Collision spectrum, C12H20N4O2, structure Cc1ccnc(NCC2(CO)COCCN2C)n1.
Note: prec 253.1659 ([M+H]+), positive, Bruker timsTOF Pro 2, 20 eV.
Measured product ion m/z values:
-----
* 253.166 <100.0>
* 235.156 <43.6>
* 178.098 <12.0>
* 144.103 <81.2>
* 126.092 <28.7>
* 114.092 <15.7>
* 88.076 <12.6>
* 72.081 <6.0>
-----
Ion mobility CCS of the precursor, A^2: 153.9
